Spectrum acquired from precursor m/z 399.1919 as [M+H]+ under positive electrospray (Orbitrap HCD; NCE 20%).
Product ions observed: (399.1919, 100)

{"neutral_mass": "398.1842", "formula": "C22H26N2O5"}
